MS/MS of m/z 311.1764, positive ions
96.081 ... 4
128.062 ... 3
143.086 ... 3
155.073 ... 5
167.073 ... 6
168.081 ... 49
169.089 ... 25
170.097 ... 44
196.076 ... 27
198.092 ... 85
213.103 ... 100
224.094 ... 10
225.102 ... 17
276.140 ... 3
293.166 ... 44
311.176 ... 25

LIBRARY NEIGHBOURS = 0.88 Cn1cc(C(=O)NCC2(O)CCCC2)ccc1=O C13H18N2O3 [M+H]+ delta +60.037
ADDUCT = [M+H]+
CANDIDATE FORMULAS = C13H28Cl2N4 (+0.1 ppm), C12H22N8S (+1.0 ppm), C9H23FN8OS (-2.7 ppm), C19H22N2O2 (+3.2 ppm), C12H19FN8O (+8.2 ppm); 26 CHNOPSFCl formulas within 10 ppm
FORMULA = C19H22N2O2
SMILES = Cc1cccc(-c2cncc(C(=O)NC3CCCCC3O)c2)c1
NAME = N-[(1S,2S)-2-hydroxycyclohexyl]-5-(3-methylphenyl)pyridine-3-carboxamide
INSTRUMENT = Bruker timsTOF Pro 2
COLLISION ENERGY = 40 eV
CCS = 186.8
